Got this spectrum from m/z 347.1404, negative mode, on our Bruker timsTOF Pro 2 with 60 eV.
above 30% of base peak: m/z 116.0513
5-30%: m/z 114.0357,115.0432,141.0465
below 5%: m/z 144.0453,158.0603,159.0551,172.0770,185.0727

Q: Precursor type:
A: [M-H]-
Q: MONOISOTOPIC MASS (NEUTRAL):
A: 348.1474
Q: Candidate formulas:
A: C21H20N2O3 (+0.8 ppm), C12H26ClFN2O6 (+3.8 ppm), C11H21FN8O2S (-4.4 ppm), C14H25N2O6P (+7.6 ppm); 69 CHNOPSFCl formulas within 10 ppm
Q: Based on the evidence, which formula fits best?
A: C21H20N2O3
Q: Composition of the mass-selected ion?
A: C21H19N2O3-
Q: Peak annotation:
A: 144.0453 C9H6NO-, 141.0465 C9H5N2-, 116.0513 C8H6N-, 115.0432 C8H5N-, 114.0357 C8H4N-
Q: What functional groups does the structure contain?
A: carboxylic acid, amide, benzene ring, indole, piperidine
Q: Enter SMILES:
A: O=C(c1cccc2cc[nH]c12)N1CCC(C(=O)O)(c2ccccc2)CC1
